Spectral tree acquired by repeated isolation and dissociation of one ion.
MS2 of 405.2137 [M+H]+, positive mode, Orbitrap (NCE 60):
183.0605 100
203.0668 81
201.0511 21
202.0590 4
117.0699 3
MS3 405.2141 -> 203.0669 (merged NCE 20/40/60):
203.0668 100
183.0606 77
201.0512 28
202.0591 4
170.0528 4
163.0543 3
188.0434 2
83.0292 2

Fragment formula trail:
C26H27F2N2+ -(C13H18N2)-> C13H9F2+
FORMULA: C26H26F2N2
CLASS: Diphenylmethanes
SMILES: Fc1ccc(C(c2ccc(F)cc2)N2CCN(CC=Cc3ccccc3)CC2)cc1
NAME: flunarizine
